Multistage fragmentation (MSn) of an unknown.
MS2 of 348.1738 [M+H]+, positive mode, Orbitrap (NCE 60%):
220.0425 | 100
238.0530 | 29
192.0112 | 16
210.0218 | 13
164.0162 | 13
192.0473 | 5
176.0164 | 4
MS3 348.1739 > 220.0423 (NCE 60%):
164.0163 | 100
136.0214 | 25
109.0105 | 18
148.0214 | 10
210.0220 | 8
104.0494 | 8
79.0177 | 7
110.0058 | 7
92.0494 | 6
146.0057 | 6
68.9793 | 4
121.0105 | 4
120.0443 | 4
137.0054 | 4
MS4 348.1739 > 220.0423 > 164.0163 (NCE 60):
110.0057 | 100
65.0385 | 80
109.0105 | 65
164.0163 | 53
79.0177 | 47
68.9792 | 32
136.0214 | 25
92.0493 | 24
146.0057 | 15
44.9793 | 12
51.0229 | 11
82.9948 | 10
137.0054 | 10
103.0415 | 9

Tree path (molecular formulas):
C18H26N3O2S+ -(C7H16N2)-> C11H10NO2S+ -(C3H4O)-> C8H6NOS+
{"formula": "C18H25N3O2S", "smiles": "O=C(c1c(C)sc2ccn(CC)c(=O)c12)N1CCN(C(C)C)CC1", "name": "5-ETHYL-2-METHYL-3-[4-(PROPAN-2-YL)PIPERAZINE-1-CARBONYL]-4H,5H-THIENO[3,2-C]PYRIDIN-4-ONE"}
